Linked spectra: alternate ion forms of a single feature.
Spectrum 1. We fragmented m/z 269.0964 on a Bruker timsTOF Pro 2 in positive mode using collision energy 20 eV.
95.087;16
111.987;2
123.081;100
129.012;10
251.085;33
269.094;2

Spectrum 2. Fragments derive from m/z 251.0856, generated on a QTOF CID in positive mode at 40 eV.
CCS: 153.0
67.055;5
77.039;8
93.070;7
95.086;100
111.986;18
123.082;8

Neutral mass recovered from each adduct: 268.0891 from 269.0964 as [M+H]+; 268.0889 from 251.0856 as [M+H-H2O]+.
{"formula": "C12H16N2O3S", "fragments": "from the [M+H-H2O]+ precursor, 123.082 C8H11O+, 111.986 C4H2NOS+, 95.086 C7H11+, 93.070 C7H9+, 77.039 C6H5+", "smiles": "O=C(NC1CCCCCC1C(=O)O)c1cscn1"}
